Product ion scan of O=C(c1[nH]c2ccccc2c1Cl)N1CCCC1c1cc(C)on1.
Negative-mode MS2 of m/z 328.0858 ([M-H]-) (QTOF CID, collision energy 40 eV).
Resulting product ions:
w (up to 5%) | 109.045
m (5 to 30%) | 149.004; 177.047
s (over 30%) | 82.029; 245.048; 150.012
CCS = 176.1
